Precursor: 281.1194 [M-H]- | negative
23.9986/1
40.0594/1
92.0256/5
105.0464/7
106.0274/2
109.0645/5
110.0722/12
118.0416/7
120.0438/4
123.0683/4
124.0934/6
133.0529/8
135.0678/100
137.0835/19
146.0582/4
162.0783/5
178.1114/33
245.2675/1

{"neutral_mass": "282.1263", "formula": "C11H18N6OS", "fragments": "137.0835 C6H9N4-; 135.0678 C6H7N4-; 118.0416 C6H4N3-; 110.0722 C5H8N3-; 105.0464 C6H5N2-", "smiles": "COCc1nsc(NCc2nnc(C(C)C)n2C)n1", "instrument": "Bruker timsTOF Pro 2", "collision_energy": "60 eV", "ccs": "170.9"}
